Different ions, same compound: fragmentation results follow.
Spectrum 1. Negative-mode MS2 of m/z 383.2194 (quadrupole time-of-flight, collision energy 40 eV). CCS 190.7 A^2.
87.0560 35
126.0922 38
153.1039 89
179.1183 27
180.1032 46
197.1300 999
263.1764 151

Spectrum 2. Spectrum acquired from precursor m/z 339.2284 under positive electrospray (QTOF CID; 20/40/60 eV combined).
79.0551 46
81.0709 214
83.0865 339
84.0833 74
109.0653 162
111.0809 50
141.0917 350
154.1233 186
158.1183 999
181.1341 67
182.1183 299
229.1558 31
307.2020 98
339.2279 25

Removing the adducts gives 338.2212 from 383.2194 as [M+HCOO]-, 338.2211 from 339.2284 as [M+H]+.
{"formula": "C18H30N2O4", "fragments": "from the [M+HCOO]- precursor, 263.1764 C15H23N2O2-, 197.1300 C10H17N2O2-, 180.1032 C10H14NO2-, 153.1039 C8H13N2O-, 126.0922 C7H12NO-", "smiles": "C1CCC(C(=O)NC(C)C(=O)NC2(CC(=O)OC)CCCC2)CC1"}
